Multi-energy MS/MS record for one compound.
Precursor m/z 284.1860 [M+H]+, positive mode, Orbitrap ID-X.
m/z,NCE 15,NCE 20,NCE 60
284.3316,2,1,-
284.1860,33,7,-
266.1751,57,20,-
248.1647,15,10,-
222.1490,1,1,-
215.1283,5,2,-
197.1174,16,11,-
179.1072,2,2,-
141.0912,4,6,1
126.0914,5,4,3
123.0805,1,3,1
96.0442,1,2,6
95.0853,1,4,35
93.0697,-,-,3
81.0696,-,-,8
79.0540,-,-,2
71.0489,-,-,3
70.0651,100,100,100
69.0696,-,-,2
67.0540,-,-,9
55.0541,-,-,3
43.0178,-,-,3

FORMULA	C15H25NO4
SMILES	C1CC=CN1C(=O)C(C)C(=O)CCCCC(O)C(C)O
